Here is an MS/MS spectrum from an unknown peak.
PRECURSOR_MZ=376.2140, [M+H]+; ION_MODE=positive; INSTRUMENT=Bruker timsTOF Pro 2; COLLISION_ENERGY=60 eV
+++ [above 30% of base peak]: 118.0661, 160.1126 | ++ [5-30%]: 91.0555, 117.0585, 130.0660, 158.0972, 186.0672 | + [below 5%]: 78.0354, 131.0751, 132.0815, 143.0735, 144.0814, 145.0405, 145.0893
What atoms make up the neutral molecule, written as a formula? C22H25N5O
Write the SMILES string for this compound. Cc1c(C(=O)N(C)Cc2ccccc2N2CCCC2)cnn1-c1ccccn1
